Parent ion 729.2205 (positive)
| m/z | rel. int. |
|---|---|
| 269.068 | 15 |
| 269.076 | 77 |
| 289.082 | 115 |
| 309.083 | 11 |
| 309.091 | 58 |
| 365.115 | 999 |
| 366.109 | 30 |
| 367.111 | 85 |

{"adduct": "[2M+H]+", "neutral_mass": "364.1068", "formula": "C15H19F3N2O3S", "instrument": "Bruker timsTOF Pro 2", "collision_energy": "40 eV", "ccs": "238.7"}
